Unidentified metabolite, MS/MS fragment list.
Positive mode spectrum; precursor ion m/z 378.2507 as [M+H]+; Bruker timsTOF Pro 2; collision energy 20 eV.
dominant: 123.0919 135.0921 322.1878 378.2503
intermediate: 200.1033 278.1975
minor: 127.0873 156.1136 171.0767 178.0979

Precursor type [M+H]+; M(neutral) = 378.2507 - 1.0073 = 377.2434 Da.
There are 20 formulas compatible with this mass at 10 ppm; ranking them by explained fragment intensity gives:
C19H31N5O3 +1.9 ppm, 100%
C13H32N9O2P +4.7 ppm, 97%
C17H33F2N5S +2.5 ppm, 94%
Taking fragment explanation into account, C19H31N5O3 ranks highest (+1.9 ppm; RDBE 7).
Interpretation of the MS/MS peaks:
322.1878 C15H24N5O3+, loss of butene (C4H8)
278.1975 C14H24N5O+, loss of a Boc group, as isobutene + CO2 (C5H8O2)
200.1033 C8H14N3O3+, loss of C11H18N2
135.0921 C8H11N2+, loss of C11H21N3O3
123.0919 C7H11N2+, loss of C12H21N3O3
Fragment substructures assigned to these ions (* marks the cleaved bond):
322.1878 *OC(=O)NC1CCCN(C(=O)NCc2ccc(N(C)C)nc2)C1
278.1975 *NC1CCCN(C(=O)NCc2ccc(N(C)C)nc2)C1
200.1033 *CNC(=O)N1CCCC(NC(=O)O*)C1
135.0921 *Cc1ccc(N(C)C)nc1
Verdict: CN(C)c1ccc(CNC(=O)N2CCCC(NC(=O)OC(C)(C)C)C2)cn1 (formula C19H31N5O3).
